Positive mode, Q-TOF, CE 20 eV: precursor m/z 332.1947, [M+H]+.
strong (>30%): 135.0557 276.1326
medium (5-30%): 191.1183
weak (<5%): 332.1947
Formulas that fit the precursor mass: C16H24F3N3O (+0.8 ppm), C13H25F4N3O2 (-2.6 ppm), C13H25N5O5 (+5.6 ppm), C11H25N9OS (-8.6 ppm); 24 CHNOPSFCl formulas within 10 ppm. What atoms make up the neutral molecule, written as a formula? C16H24F3N3O. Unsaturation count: 5. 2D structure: N(CCC)(CC(F)(F)F)C(=O)c1cc(C2CC2)n(C(C)(C)C)n1.
